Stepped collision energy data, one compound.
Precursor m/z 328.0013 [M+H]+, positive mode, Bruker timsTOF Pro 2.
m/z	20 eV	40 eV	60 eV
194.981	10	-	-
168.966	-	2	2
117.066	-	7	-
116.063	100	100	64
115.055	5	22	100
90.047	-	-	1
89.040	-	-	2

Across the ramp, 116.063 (C9H8+) is the base peak at the low end and 115.055 (C9H7+) at the high end.
FRAGMENTS: 116.063 C9H8+, 115.055 C9H7+
FORMULA: C13H14BrNO2S
SMILES: C#CCN(C)S(=O)(=O)C1CC1c1ccccc1Br
NAME: rac-(1R,2S)-2-(2-bromophenyl)-N-methyl-N-(prop-2-yn-1-yl)cyclopropane-1-sulfonamide
